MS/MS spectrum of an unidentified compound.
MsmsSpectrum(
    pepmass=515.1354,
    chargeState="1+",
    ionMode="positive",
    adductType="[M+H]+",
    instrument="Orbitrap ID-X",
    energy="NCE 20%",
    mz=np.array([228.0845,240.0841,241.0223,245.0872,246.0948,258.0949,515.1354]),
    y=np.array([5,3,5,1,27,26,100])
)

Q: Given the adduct [M+H]+, what is the neutral mass? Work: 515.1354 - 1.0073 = 514.1281 Da.
Taking C25H21F3N4O3S from the 268 candidates at 5 ppm (-1.0 ppm error, RDBE 16).
Peak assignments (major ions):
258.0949 C15H16NOS+, loss of C10H6F3N3O2
246.0948 C14H16NOS+, loss of C11H6F3N3O2
241.0223 C10H4F3N2O2+, loss of C15H18N2OS
240.0841 C15H14NS+, loss of C10H8F3N3O3
Portions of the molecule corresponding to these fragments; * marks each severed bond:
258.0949 *CC1(c2nc(-c3ccccc3)cs2)CCOCC1
246.0948 *C1(c2nc(-c3ccccc3)cs2)CCOCC1
241.0223 *C(=O)c1cccc(-c2noc(C(F)(F)F)n2)c1
Note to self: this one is O=C(NCC1(c2nc(-c3ccccc3)cs2)CCOCC1)c1cccc(-c2noc(C(F)(F)F)n2)c1, C25H21F3N4O3S.
Class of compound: Azoles / Oxadiazoles
